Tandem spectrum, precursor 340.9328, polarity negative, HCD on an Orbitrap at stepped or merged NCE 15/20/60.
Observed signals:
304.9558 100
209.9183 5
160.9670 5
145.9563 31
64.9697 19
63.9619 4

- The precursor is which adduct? [M+Cl]-
- Which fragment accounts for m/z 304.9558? C10H7Cl2N2O3S-
- Best-fit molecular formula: C10H8Cl2N2O3S
- What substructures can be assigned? sulfonamide; pyridine; furan; aryl chloride
- Proposed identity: 5,6-dichloro-N-(furan-2-ylmethyl)pyridine-3-sulfonamide
- SMILES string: o1cccc1CNS(=O)(=O)c1cnc(Cl)c(Cl)c1
